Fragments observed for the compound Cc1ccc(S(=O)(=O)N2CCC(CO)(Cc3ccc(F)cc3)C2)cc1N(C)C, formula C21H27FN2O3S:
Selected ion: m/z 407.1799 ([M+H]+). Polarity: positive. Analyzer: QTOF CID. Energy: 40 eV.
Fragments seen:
91.055,0.05 | 93.070,0.07 = C7H9+ |
106.066,0.05 | 109.045,0.24 = C7H6F+ |
118.066,0.05 | 119.074,0.10 |
120.081,0.05 = C8H10N+ | 121.089,0.09 |
134.097,1.00 | 178.103,0.04 = C11H13FN+ |
190.104,0.05 = C12H13FN+ | 191.111,0.05 |
192.118,0.03 = C12H15FN+ | 198.059,0.04 |
208.114,0.15 | 216.070,0.06
CCS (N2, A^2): 193.9
